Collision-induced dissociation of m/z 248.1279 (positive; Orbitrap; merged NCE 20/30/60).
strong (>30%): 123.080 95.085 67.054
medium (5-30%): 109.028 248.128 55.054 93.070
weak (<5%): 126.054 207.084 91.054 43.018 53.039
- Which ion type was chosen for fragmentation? [M+H-H2O]+
- Predicted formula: C14H19NO4
- SMILES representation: N(C(=O)c1ccoc1C)C1CCCCCC1C(=O)O
